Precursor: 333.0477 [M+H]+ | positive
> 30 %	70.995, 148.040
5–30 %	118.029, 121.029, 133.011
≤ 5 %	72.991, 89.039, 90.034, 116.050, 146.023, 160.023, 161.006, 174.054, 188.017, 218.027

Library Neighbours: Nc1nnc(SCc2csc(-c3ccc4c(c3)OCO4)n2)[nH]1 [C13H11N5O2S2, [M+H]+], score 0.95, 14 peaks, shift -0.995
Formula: C14H12N4O2S2
Fragments: 121.029 C7H5O2+
Smiles: Cn1cnnc1SCc1csc(-c2ccc3c(c2)OCO3)n1
Instrument: Bruker timsTOF Pro 2
Collision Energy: 60 eV
Ccs: 171.9
